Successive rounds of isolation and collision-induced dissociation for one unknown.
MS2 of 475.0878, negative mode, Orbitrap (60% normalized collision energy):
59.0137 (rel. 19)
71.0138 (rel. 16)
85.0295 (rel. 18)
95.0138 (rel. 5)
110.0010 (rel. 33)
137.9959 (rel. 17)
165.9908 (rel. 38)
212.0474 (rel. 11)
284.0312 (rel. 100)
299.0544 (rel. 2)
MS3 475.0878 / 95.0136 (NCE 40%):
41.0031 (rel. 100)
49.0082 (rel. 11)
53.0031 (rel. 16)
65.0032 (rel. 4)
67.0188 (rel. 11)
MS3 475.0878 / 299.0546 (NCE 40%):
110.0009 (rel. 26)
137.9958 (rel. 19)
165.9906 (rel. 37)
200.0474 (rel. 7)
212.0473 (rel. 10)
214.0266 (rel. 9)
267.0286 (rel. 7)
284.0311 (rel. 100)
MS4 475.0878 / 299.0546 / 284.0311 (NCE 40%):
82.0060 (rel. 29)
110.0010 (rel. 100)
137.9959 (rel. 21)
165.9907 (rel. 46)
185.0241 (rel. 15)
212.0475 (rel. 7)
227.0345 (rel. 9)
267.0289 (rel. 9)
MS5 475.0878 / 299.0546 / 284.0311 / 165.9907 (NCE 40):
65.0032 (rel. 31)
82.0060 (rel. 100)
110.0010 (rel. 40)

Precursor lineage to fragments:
C22H19O12-, minus C17H16O10 gives C5H3O2-
C22H19O12-, minus C6H8O6 gives C16H11O6-, minus CH3 gives C15H8O6-
1. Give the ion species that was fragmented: [M-H]-
2. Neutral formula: C22H20O12
3. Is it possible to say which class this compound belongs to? Phenylpropanoids and polyketides > Flavonoids > Flavonoid glycosides
4. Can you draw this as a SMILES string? COc1c(OC2OC(C(=O)O)C(O)C(O)C2O)cc2oc(-c3ccccc3O)cc(=O)c2c1O
